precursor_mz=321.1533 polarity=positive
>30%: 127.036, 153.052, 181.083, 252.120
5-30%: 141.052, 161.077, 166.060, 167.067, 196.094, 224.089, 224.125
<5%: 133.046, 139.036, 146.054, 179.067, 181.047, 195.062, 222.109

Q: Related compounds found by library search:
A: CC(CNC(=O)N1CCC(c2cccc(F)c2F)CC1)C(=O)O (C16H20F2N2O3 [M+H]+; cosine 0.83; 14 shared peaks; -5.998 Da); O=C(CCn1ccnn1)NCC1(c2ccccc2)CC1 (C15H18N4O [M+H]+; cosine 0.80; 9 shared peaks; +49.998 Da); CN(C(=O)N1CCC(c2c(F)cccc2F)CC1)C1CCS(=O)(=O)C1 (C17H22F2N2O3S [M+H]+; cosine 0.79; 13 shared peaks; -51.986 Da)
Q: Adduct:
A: [M+H]+
Q: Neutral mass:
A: 320.1449
Q: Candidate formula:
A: C16H18F2N4O
Q: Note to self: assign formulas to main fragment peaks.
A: 252.120 C14H16F2NO+, 224.125 C13H16F2N+, 224.089 C12H12F2NO+, 181.083 C11H11F2+, 167.067 C10H9F2+, 153.052 C9H7F2+, 141.052 C8H7F2+, 127.036 C7H5F2+
Q: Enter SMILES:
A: O=C(CCn1ccnn1)N1CCC(c2cccc(F)c2F)CC1
Q: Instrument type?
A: Bruker timsTOF Pro 2
Q: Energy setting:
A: 40 eV
Q: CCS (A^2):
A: 172.1
